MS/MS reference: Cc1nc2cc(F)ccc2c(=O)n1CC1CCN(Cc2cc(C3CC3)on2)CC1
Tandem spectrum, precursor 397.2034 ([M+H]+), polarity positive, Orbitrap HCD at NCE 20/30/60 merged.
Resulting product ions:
{397.204, 0.165} | {288.151, 0.069} | {245.109, 0.073} | {219.149, 1.000} | {179.061, 0.020} | {122.060, 0.053} | {110.096, 0.162} | {98.096, 0.033} | {82.065, 0.053} | {81.069, 0.029} | {70.065, 0.096} | {67.054, 0.036} | {44.049, 0.036}
